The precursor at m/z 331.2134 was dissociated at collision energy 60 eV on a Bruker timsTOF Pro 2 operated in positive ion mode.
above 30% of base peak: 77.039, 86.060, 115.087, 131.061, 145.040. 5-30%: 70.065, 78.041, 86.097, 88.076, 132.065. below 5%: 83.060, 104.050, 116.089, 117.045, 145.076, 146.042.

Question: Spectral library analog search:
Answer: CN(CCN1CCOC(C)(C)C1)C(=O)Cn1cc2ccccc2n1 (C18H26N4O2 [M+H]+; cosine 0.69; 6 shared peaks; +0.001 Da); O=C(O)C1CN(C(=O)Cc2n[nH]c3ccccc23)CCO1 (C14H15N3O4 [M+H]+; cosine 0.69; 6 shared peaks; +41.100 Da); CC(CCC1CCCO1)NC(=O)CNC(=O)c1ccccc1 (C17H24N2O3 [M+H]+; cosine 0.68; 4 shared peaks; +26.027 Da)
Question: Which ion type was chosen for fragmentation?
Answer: [M+H]+
Question: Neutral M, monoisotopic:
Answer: 330.2056
Question: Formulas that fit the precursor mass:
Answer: C18H26N4O2 (+1.7 ppm), C17H31ClN2O2 (-3.9 ppm), C13H27ClN8 (+4.2 ppm); 20 CHNOPSFCl formulas within 10 ppm
Question: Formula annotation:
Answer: C18H26N4O2
Question: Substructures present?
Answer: amide; tertiary amine; benzene ring
Question: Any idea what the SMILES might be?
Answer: CCN(CCc1nc(-c2ccccc2)no1)CC(=O)NC(C)(C)C
